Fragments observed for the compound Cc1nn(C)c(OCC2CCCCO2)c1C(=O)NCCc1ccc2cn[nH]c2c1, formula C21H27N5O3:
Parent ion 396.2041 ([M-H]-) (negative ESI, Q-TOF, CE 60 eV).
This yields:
96.0327 (22), 111.0562 (62, C5H7N2O-), 121.0282 (6), 122.0124 (6), 130.0536 (100, C8H6N2-), 131.0613 (8, C8H7N2-), 136.0511 (9, C6H6N3O-), 139.0386 (12), 143.0614 (21, C9H7N2-), 152.0468 (2, C6H6N3O2-), 154.0620 (60, C6H8N3O2-), 158.0739 (7, C9H8N3-), 160.0881 (53, C9H10N3-), 166.0622 (2, C7H8N3O2-), 296.1137 (5, C15H14N5O2-)
Ion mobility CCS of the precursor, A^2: 197.8
